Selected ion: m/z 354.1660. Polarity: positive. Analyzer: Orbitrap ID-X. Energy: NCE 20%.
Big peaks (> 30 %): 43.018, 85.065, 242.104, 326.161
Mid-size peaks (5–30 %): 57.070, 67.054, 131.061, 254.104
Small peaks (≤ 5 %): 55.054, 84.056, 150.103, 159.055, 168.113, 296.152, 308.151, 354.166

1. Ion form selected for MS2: [M+H]+
2. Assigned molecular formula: C17H19N7O2
3. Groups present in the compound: amide; benzene ring; pyrazole
4. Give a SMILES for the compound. c1(CC(=O)Nc2cnn(CC3CCCO3)c2)ccc(-n2cnnn2)cc1
